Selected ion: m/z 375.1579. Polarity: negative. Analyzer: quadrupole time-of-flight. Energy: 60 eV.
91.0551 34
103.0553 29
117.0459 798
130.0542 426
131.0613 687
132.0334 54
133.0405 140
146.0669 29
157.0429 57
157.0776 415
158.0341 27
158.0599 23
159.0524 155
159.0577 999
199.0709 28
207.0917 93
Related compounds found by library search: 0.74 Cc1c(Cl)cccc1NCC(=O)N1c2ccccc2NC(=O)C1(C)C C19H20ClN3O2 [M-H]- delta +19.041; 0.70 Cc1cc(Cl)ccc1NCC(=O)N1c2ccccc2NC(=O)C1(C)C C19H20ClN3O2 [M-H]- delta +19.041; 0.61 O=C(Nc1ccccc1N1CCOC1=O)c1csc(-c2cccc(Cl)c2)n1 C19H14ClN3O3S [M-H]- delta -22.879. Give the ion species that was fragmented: [M-H]-. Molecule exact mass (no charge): 376.1648. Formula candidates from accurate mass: C20H20N6O2 (+1.1 ppm), C10H27ClFN8O2P (-4.1 ppm), C14H28ClF3N4S (-6.3 ppm); 97 CHNOPSFCl formulas within 10 ppm. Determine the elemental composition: C20H20N6O2. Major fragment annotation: 159.0577 C9H7N2O-; 157.0776 C10H9N2-; 131.0613 C8H7N2-; 130.0542 C8H6N2-; 117.0459 C7H5N2-. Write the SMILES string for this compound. c1cccc2c1NC(=O)C(C)(C)N2C(=O)Cn1nnc(-c2ccccc2C)n1.
